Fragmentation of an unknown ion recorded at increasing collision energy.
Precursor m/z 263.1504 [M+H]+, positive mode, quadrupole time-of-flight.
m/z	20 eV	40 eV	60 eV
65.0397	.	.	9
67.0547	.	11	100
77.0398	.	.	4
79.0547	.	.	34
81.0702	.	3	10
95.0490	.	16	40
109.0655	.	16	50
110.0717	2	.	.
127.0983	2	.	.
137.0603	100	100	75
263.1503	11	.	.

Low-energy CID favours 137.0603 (C8H9O2+), whereas high-energy CID favours 67.0547 (C5H7+).
Main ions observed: 137.0603 C8H9O2+; 109.0655 C7H9O+; 95.0490 C6H7O+; 81.0702 C6H9+; 79.0547 C6H7+; 67.0547 C5H7+. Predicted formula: C13H18N4O2. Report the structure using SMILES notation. CCn1cnnc1CNC(=O)c1c(C)oc(C)c1C.
